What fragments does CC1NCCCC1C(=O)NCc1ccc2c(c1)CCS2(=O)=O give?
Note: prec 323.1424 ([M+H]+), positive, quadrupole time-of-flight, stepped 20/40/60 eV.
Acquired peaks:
91.0552:14 98.0974:10 126.0920:11 134.0193:5 135.0272:12 163.0223:24 181.0328:17 280.1012:32 323.1441:100
Collision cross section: 184.3
